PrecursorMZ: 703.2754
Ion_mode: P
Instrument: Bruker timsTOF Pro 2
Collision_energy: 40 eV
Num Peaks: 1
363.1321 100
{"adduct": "[2M+Na]+", "formula": "C19H20N2O4", "rdbe": "11"}
